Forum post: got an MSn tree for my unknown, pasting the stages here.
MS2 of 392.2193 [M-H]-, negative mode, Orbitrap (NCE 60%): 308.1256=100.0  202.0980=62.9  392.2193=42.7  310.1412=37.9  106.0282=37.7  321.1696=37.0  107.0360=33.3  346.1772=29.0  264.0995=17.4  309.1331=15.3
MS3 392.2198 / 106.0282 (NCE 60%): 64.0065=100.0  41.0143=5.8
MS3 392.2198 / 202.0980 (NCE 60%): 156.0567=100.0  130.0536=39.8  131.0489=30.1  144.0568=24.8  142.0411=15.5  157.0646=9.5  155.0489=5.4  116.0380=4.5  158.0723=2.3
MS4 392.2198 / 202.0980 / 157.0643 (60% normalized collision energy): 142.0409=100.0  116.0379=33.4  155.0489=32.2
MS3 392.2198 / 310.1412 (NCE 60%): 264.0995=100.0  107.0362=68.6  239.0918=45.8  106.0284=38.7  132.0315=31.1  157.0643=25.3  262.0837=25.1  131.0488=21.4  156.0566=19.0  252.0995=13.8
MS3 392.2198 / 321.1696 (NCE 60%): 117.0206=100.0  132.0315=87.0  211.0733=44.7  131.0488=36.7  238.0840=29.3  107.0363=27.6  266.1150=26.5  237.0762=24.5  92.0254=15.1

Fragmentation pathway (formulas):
C21H26N7O-, minus C6H10 gives C15H16N7O-
Write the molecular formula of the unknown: C21H27N7O. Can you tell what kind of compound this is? Oxazinanes / Morpholines. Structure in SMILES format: c1nc2nc(Nc3ccc(N4CCOCC4)cc3)nc(NC3CCCCC3)c2[nH]1. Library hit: Reversine.
